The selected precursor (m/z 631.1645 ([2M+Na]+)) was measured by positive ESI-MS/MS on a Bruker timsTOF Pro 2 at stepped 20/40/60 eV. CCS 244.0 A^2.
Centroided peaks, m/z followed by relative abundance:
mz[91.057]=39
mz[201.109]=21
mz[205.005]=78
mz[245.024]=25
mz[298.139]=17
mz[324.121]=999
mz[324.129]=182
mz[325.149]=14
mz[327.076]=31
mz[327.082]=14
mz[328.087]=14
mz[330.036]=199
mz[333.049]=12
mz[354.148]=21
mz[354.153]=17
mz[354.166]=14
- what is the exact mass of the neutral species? 304.0882
- What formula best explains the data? C15H16N2O3S
- In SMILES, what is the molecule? CCc1nc(CC(=O)Nc2ccc(C)c(C(=O)O)c2)cs1
